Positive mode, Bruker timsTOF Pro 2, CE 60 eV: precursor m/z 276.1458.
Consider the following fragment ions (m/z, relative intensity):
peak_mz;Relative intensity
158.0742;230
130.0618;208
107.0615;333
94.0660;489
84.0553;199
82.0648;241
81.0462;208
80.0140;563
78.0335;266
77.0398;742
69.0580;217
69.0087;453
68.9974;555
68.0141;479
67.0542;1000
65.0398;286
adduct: [M+H-CH3OH]+
precursor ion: C13H18N5O2+
fragments: 107.0615 C6H7N2+; 84.0553 C3H6N3+; 81.0462 C4H5N2+; 69.0087 C2HN2O+; 67.0542 C5H7+; 65.0398 C5H5+
formula: C14H21N5O3
groups: alcohol; methoxy
smiles: n1c(C2(OC)CCCC2)noc1-c1cn(CC(O)CC)nn1
